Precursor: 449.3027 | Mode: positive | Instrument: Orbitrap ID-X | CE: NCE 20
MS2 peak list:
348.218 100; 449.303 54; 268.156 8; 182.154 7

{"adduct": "[M+H]+", "formula": "C26H36N6O", "smiles": "CC(C)c1c2cc(-c3ccnc(NC4CCC(NC5CCOCC5)CC4)n3)ccc2nn1C"}
